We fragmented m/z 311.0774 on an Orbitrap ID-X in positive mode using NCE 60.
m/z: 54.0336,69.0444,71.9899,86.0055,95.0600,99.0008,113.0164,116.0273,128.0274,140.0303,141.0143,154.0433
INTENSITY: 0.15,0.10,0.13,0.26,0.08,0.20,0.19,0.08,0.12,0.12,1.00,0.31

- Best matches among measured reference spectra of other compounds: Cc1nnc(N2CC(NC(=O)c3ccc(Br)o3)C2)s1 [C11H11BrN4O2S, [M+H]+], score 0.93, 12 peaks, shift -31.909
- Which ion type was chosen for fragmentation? [M+H]+
- Molecular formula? C13H12F2N4OS
- Anyone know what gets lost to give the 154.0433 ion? C7H5F2NO
- Structure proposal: O=C(NC1CN(c2nnc(C)s2)C1)c1c(F)cccc1F
- Record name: 2,6-Difluoro-N-[1-(5-methyl-1,3,4-thiadiazol-2-yl)azetidin-3-yl]benzamide
